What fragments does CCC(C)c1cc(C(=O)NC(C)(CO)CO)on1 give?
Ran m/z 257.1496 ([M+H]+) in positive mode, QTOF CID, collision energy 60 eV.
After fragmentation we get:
68.0140 ... 1000
70.0662 ... 97
79.0541 ... 108
80.0507 ... 167
95.0624 ... 136
96.0451 ... 288
108.0451 ... 95
113.0364 ... 141
